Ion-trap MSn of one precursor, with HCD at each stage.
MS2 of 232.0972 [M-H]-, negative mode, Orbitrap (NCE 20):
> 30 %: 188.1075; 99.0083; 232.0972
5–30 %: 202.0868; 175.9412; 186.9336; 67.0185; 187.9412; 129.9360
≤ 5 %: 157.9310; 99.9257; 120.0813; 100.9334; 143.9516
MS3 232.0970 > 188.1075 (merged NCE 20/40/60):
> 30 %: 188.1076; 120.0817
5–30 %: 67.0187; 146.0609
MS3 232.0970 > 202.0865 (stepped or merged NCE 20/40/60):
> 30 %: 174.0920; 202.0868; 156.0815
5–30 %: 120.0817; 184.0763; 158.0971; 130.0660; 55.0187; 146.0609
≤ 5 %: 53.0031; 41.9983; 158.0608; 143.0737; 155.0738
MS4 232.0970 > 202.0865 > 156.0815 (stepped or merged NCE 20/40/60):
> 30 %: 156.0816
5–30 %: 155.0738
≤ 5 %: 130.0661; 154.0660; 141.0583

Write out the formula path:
C13H14NO3- -(CO2)-> C12H14NO-
C13H14NO3- -(CH2O)-> C12H12NO2- -(CH2O2)-> C11H10N-
- Which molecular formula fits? C13H15NO3
- Inferred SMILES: Cc1cccc(N2CC(C(=O)O)CC2=O)c1C
